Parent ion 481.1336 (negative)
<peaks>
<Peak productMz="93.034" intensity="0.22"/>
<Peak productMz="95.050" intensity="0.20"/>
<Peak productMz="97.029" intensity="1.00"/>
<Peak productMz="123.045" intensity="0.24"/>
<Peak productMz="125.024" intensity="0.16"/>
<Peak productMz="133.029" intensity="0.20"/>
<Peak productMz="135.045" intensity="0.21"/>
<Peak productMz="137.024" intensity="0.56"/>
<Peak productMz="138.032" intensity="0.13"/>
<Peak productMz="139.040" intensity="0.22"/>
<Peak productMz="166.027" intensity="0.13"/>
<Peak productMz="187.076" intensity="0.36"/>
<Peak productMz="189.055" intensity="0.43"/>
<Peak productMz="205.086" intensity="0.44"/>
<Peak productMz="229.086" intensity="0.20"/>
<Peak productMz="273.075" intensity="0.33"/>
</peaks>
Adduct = [M+HCOO]-
Formula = C21H24O10
Precursor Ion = C22H25O12-
Fragments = 273.075 C15H13O5-; 189.055 C11H9O3-; 187.076 C12H11O2-; 137.024 C7H5O3-; 97.029 C5H5O2-
Rdbe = 10
Class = Flavonoids / Flavonoid glycosides
Np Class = Shikimates and Phenylpropanoids / Flavonoids / Flavan-3-ols
Smiles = c1cc(C2Oc3cc(OC4OC(CO)C(O)C(O)C4O)cc(O)c3CC2O)ccc1O
Reported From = Wisteria floribunda
Instrument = Orbitrap ID-X
Collision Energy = 60% (normalized)
